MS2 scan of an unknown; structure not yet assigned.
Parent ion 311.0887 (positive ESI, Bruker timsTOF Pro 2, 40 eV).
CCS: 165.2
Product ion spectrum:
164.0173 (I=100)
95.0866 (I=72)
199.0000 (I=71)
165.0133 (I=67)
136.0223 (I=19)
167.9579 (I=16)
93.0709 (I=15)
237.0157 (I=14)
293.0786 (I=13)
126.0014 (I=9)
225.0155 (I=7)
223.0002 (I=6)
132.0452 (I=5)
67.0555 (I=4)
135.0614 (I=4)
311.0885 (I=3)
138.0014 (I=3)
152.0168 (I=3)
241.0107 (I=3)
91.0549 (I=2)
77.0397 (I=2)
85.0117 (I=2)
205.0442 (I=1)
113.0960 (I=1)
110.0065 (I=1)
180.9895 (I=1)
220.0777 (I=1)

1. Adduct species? [M+H]+
2. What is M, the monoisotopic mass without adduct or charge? 310.0810
3. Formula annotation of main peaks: 293.0786 C14H17N2OS2+, 237.0157 C10H9N2OS2+, 225.0155 C9H9N2OS2+, 199.0000 C7H7N2OS2+, 167.9579 C6H2NOS2+, 165.0133 C7H5N2OS+, 95.0866 C7H11+, 93.0709 C7H9+
4. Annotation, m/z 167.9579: C6H2NOS2+
5. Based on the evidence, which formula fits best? C14H18N2O2S2
6. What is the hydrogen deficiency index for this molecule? 7
7. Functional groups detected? thioether, thiophene, pyrimidine
8. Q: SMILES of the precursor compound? Cn1c(SCC2CCC(C)(C)O2)nc2sccc2c1=O
